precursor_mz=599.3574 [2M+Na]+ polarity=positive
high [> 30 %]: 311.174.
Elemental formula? C17H24N2O2. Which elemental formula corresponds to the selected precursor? C34H48N4NaO4+. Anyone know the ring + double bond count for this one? 7. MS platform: Bruker timsTOF Pro 2. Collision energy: 20/40/60 eV combined. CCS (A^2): 255.7.
